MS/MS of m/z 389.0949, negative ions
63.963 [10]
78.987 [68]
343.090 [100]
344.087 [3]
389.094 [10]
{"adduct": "[M+HCOO]-", "formula": "C15H21ClN2O3S", "precursor_ion": "C16H22ClN2O5S-", "groups": "sulfone, urea, benzene ring, aryl chloride", "smiles": "CC(CCS(C)(=O)=O)NC(=O)NC1CCc2c(Cl)cccc21", "instrument": "Bruker timsTOF Pro 2", "collision_energy": "stepped 20/40/60 eV", "ccs": "190.9"}
